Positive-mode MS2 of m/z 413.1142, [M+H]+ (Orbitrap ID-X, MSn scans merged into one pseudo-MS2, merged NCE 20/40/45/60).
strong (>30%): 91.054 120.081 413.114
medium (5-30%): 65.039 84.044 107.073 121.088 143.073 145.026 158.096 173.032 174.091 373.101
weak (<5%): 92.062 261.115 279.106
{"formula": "C19H19F3N2O3S", "rdbe": "10", "smiles": "Cc1ccc(N2CC(CNS(=O)(=O)c3cccc(C(F)(F)F)c3)CC2=O)cc1"}
